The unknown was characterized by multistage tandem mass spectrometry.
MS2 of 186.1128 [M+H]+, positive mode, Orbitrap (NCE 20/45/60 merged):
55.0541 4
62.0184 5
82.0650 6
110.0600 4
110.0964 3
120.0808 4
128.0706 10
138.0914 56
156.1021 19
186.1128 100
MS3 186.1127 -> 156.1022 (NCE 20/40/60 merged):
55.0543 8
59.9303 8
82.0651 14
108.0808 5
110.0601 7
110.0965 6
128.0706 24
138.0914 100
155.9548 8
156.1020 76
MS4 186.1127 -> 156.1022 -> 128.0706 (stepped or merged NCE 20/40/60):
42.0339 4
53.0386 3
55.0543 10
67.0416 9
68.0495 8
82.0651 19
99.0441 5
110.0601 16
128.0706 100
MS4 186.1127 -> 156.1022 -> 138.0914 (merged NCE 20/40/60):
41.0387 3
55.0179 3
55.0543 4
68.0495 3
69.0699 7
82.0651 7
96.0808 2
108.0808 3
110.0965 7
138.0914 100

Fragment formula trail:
C9H16NO3+ -(CH2O)-> C8H14NO2+ -(C2H4)-> C6H10NO2+
C9H16NO3+ -(CH2O)-> C8H14NO2+ -(H2O)-> C8H12NO+
Deduce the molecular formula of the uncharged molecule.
C9H15NO3
Molecule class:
Organoheterocyclic compounds > Quinuclidines > Quinuclidones
Library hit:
prima-1
Proposed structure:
O=C1C2CCN(CC2)C1(CO)CO
